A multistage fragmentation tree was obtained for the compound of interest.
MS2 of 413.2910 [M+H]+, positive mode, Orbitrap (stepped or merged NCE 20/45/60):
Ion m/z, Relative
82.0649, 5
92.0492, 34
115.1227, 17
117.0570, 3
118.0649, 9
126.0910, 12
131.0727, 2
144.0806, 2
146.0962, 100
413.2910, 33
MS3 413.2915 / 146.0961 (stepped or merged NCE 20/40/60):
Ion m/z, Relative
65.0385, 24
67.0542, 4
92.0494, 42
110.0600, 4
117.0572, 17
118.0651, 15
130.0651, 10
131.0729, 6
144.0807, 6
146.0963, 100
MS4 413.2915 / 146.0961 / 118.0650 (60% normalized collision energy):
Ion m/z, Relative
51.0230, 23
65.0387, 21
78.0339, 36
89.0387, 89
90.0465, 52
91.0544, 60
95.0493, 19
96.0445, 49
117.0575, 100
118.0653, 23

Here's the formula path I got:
C24H37N4O2+, minus C14H25N3O2 gives C10H12N+, minus C2H4 gives C8H8N+
formula	C24H36N4O2
smiles	CCN1CCN(C(=O)CC2CCN(C(=O)C3(c4cccnc4)CCCC3)CC2)CC1
